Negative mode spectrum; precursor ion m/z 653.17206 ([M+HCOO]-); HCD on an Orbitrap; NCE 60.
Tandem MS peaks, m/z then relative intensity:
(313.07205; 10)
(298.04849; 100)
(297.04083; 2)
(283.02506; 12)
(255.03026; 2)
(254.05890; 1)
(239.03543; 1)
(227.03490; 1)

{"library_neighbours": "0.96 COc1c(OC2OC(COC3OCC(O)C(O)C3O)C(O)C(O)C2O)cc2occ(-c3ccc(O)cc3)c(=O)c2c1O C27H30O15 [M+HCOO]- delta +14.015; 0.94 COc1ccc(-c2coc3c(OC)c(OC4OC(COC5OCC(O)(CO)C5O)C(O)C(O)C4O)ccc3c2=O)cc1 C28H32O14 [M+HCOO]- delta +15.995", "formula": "C28H32O15", "rdbe": "13", "name": "Kakkalide", "smiles": "COc1ccc(-c2coc3cc(OC4OC(COC5OCC(O)C(O)C5O)C(O)C(O)C4O)c(OC)c(O)c3c2=O)cc1", "reported_from": "Pueraria montana"}
